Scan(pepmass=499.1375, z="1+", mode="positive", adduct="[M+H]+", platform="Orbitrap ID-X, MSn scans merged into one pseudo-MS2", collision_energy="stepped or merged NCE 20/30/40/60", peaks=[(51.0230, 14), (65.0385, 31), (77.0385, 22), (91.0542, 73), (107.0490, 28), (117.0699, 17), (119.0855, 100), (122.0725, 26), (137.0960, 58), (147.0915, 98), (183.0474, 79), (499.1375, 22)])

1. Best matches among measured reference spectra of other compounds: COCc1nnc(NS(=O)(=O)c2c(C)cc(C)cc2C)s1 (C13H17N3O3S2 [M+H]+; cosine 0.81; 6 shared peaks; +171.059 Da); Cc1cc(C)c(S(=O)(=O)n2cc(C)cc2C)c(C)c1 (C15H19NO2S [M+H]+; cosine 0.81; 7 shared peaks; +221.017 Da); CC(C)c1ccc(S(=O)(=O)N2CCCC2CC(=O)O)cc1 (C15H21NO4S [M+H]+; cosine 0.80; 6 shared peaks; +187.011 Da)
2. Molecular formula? C25H26N2O5S2
3. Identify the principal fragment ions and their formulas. 183.0474 C9H11O2S+, 119.0855 C9H11+, 117.0699 C9H9+, 77.0385 C6H5+
4. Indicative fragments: 77.0385 = phenyl
5. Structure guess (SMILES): Cc1cc(C)c(S(=O)(=O)n2c(=O)n(S(=O)(=O)c3cc(C)c(C)cc3C)c3ccccc32)cc1C
6. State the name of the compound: 1,3-bis[(2,4,5-trimethylphenyl)sulfonyl]-1,3-dihydro-2H-benzimidazol-2-one
